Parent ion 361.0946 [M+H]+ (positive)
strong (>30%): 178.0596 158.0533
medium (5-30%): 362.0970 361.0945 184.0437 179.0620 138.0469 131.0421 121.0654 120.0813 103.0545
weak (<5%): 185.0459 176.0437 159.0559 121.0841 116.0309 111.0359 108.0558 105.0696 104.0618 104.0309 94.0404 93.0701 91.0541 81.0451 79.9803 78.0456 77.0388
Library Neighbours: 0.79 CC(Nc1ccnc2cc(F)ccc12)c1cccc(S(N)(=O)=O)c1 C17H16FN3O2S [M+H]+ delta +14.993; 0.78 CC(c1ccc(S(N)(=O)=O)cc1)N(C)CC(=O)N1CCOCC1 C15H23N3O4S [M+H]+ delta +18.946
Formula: C14H15F3N4O2S
Fragments: 184.0437 C8H10NO2S+, 178.0596 C6H7F3N3+, 131.0421 C5H5F2N2+, 103.0545 C8H7+, 77.0388 C6H5+
Diagnostic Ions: 77.0388 = phenyl
Rdbe: 8
Smiles: c1(S(N)(=O)=O)ccc(C(C)N(C)c2nccc(C(F)(F)F)n2)cc1
Instrument: Bruker timsTOF Pro 2
Collision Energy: 20/40/60 eV combined
Ccs: 181.0
